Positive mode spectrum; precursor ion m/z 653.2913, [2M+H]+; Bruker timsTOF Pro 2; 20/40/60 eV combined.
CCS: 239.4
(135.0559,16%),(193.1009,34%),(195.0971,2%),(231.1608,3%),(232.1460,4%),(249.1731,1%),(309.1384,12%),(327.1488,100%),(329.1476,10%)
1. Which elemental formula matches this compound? C14H22N4O3S
2. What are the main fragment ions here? 327.1488 C14H23N4O3S+; 232.1460 C13H18N3O+; 231.1608 C13H19N4+; 135.0559 C7H7N2O+
3. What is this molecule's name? N-[(1-{1H,4H,5H,6H-cyclopenta[c]pyrazole-3-carbonyl}piperidin-2-yl)methyl]methanesulfonamide
4. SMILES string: C(=O)(c1n[nH]c2c1CCC2)N1CCCCC1CNS(C)(=O)=O
